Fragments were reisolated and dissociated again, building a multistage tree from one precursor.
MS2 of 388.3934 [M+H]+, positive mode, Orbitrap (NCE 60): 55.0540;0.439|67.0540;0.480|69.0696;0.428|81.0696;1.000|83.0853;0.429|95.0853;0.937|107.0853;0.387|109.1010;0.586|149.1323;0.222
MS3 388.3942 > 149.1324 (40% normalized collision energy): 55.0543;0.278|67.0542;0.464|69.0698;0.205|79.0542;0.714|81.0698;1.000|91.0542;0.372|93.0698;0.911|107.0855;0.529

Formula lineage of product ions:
C27H50N+ -(C16H33N)-> C11H17+
Formula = C27H49N
Smiles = CC(C)CCCC(C)C1CCC2C3CCC4CC(N)CCC4(C)C3CCC12C
